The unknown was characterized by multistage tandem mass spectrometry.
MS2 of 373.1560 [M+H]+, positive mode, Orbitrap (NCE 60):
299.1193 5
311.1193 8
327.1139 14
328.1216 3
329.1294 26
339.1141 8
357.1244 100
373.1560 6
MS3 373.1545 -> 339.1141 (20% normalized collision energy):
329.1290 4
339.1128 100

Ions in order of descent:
C23H21N2O3+ -(CH6O)-> C22H15N2O2+
Formula: C23H20N2O3
Class: Benzenoids > Benzene and substituted derivatives > Diphenylethers
Smiles: COc1cc2nccc(Nc3cccc(Oc4ccccc4)c3)c2cc1OC
